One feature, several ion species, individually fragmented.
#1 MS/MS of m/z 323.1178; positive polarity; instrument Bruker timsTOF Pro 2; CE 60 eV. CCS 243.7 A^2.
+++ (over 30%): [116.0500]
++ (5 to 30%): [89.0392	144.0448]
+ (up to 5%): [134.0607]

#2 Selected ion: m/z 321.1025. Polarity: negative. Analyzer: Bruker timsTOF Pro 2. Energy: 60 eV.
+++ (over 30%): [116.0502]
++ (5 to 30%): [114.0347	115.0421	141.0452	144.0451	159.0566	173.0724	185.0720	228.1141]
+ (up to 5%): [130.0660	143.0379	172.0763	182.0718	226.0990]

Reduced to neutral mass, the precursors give 322.1105 from 323.1178 as [M+H]+, 322.1098 from 321.1025 as [M-H]-.
Elemental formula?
C14H18N4O3S
Exercise: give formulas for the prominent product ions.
from the [M-H]- precursor, 228.1141 C13H14N3O-, 173.0724 C10H9N2O-, 159.0566 C9H7N2O-, 116.0502 C8H6N-, 114.0347 C8H4N-
Connectivity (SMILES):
CNS(=O)(=O)N1CCN(C(=O)c2cccc3cc[nH]c23)CC1
